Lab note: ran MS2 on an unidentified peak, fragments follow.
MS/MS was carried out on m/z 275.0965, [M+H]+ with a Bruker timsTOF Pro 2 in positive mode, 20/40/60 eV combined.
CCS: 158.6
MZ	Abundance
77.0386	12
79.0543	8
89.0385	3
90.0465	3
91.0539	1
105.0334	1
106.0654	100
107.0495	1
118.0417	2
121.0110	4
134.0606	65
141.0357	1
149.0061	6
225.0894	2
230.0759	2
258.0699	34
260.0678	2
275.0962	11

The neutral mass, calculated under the [M+H]+ assumption, is 275.0965 - 1.0073 = 274.0892 Da.
Mass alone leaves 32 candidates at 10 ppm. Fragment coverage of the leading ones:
C13H14N4OS +1.4 ppm, 99%
C10H15FN4O2S -2.7 ppm, 98%
C12H16ClFN2O2 +2.9 ppm, 93%
C11H16FN2O3P +3.5 ppm, 93%
C10H12F2N4O3 +5.4 ppm, 93%
Result: C13H14N4OS (+1.4 ppm, RDBE 9). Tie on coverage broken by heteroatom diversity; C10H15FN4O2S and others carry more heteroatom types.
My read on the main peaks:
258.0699 C13H12N3OS+, loss of ammonia (H3N)
149.0061 C8H5OS+, loss of C5H10N4
134.0606 C8H8NO+, loss of C5H7N3S
121.0110 C7H5S+, loss of C6H10N4O
106.0654 C7H8N+, loss of C6H7N3OS
79.0543 C6H7+, loss of C7H8N4OS
77.0386 C6H5+, loss of C7H10N4OS; phenyl
The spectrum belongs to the C13H14N4OS compound NC(=O)c1ccc(CSc2nnc(C3CC3)[nH]2)cc1.
